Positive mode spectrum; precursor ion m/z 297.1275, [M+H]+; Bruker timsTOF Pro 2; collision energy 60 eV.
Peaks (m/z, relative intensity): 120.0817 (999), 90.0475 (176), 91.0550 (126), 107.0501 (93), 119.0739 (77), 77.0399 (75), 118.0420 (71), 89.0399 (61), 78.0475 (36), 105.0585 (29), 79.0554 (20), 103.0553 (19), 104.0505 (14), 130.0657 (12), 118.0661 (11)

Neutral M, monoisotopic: 296.1195. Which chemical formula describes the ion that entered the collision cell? C14H21N2O3S+. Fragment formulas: 120.0817 C8H10N+; 91.0550 C7H7+; 90.0475 C7H6+. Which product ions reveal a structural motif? 91.0550 = benzyl/tropylium; 77.0399 = phenyl. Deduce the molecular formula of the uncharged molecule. C14H20N2O3S. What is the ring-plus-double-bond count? 6. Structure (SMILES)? c1(CN2CCCS(=O)(=O)CC2)ccc(C(=O)NC)cc1.
